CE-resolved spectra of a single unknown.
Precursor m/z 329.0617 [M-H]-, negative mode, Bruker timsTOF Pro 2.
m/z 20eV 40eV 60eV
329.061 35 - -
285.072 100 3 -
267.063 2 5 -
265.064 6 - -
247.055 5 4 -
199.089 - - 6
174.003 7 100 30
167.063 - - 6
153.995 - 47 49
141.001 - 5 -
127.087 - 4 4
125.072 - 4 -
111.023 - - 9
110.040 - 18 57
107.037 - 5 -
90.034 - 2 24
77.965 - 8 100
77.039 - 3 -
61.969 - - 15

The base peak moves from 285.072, C12H14FN2O3S-, at the lowest energy to 77.965, NO2S-, at the highest.
Identify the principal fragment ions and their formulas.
285.072 C12H14FN2O3S-, 174.003 C6H5FNO2S-, 90.034 C6H4N-, 77.965 NO2S-, 61.969 NOS-
Elemental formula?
C13H15FN2O5S
Annotation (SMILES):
NC(=O)C1CCC(NS(=O)(=O)c2ccc(C(=O)O)cc2F)C1
What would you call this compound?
rac-4-{[(1R,3S)-3-carbamoylcyclopentyl]sulfamoyl}-3-fluorobenzoic acid
